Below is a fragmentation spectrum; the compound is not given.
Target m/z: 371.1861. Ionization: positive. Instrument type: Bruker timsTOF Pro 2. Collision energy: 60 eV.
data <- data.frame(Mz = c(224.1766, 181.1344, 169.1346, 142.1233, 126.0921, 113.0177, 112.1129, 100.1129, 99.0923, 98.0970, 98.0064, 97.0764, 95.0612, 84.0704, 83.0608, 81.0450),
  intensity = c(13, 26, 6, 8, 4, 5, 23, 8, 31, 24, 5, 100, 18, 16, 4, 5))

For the [M+H]+ case the neutral comes to 371.1861 - 1.0073 = 370.1788 Da.
formula_candidates=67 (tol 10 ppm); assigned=C15H26N6O3S; error=+0.3 ppm; rdbe=6
Top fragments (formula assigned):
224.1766 C12H22N3O+, loss of C3H5N3O2S
181.1344 C10H17N2O+, loss of C5H10N4O2S
112.1129 C7H14N+, loss of C8H13N5O3S
99.0923 C5H11N2+, loss of C10H16N4O3S
98.0970 C6H12N+, loss of C9H15N5O3S
97.0764 C5H9N2+, loss of C10H18N4O3S
95.0612 C5H7N2+, loss of C10H20N4O3S
Fragment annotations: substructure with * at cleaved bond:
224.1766 *N1CCN(CC(=O)N2CCCCCC2)CC1
99.0923 *CN1CCN(*)CC1
98.0970 *N1CCCCCC1
97.0764 *CN1CCN(*)CC1
On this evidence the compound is 1-(azepan-1-yl)-2-{4-[(1-methyl-1H-1,2,3-triazol-5-yl)sulfonyl]piperazin-1-yl}ethan-1-one (C15H26N6O3S), SMILES Cn1nncc1S(=O)(=O)N1CCN(CC(=O)N2CCCCCC2)CC1.
